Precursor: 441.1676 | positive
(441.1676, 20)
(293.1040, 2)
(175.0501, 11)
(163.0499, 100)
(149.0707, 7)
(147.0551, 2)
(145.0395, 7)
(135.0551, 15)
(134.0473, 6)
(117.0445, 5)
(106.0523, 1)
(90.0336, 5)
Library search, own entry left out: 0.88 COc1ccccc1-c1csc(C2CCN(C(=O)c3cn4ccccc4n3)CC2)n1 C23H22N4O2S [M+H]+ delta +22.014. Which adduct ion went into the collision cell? [M+H]+. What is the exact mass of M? 440.1597. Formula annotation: C24H20N6O3. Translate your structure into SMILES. c1c(C(=O)Nc2ccc(NC(=O)c3cnc4cc(OC)ccn34)c(C)c2)nn2ccccc12. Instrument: Orbitrap ID-X. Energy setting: stepped or merged NCE 20/45/60.
